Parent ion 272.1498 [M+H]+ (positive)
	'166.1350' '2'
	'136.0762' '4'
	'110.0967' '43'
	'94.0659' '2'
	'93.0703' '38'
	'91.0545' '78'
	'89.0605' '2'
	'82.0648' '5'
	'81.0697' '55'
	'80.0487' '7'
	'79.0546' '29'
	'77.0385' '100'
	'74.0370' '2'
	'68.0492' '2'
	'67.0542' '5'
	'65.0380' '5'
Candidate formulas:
C13H21NO5 (+2.0 ppm), C11H23F2NO2S (+2.8 ppm), C14H17N5O (-2.9 ppm), C11H18FN5O2 (-7.1 ppm), C12H22N3O2P (-9.0 ppm); 13 CHNOPSFCl formulas within 10 ppm
Molecular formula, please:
C13H21NO5
Interpreted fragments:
110.0967 C7H12N+; 93.0703 C7H9+; 91.0545 C7H7+; 81.0697 C6H9+; 80.0487 C5H6N+; 79.0546 C6H7+; 77.0385 C6H5+; 65.0380 C5H5+
Annotated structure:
COCC(OC)C(=O)N1CC2CCCC2(C(=O)O)C1
MS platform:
Bruker timsTOF Pro 2
Collision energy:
60 eV
CCS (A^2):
157.9
